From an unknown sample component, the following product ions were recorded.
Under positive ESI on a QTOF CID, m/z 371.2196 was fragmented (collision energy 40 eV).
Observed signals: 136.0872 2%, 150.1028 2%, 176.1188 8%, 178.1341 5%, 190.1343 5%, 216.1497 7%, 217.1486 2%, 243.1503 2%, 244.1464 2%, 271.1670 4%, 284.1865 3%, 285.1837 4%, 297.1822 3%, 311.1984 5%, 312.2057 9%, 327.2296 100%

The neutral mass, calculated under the [M+H]+ assumption, is 371.2196 - 1.0073 = 370.2123 Da.
The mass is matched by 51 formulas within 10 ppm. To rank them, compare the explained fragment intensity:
C19H26N6O2 +1.6 ppm, 100%
C17H31N4O3P -2.8 ppm, 100%
C18H30N2O6 +5.2 ppm, 97%
C23H30O4 -5.6 ppm, 96%
The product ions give C19H26N6O2 and C17H31N4O3P the same support; formula: C19H26N6O2 (+1.6 ppm, RDBE 10).
Product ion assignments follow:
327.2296 C18H27N6+, loss of carbon dioxide (CO2)
311.1984 C17H23N6+, loss of C2H4O2
216.1497 C13H18N3+, loss of C6H9N3O2
178.1341 C10H16N3+, loss of C9H11N3O2
176.1188 C10H14N3+, loss of C9H13N3O2
The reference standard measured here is 4-tert-butyl-6-[4-(4-cyclopropyl-4H-1,2,4-triazol-3-yl)piperidin-1-yl]pyrimidine-2-carboxylic acid, C19H26N6O2, CC(C)(C)c1cc(N2CCC(c3nncn3C3CC3)CC2)nc(C(=O)O)n1.
